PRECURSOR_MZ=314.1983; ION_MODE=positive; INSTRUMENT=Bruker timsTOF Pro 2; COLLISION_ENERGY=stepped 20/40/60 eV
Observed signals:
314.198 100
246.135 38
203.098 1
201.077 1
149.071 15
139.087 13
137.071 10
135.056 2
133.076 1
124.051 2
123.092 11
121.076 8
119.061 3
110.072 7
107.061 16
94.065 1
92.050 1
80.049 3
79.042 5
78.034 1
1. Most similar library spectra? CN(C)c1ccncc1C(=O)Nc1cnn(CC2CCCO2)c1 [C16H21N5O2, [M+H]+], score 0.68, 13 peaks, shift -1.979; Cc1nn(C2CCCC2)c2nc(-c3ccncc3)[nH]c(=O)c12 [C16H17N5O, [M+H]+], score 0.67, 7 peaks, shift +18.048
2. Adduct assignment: [M+H]+
3. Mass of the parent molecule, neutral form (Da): 313.1903
4. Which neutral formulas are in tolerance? C17H23N5O (+2.4 ppm), C11H25F2N5O3 (-4.9 ppm), C11H28ClN5O3 (+9.4 ppm); 16 CHNOPSFCl formulas within 10 ppm
5. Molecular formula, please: C17H23N5O
6. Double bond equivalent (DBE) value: 9
7. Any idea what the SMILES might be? Cc1c(NC(=O)c2cnccc2N(C)C)cnn1C1CCCC1
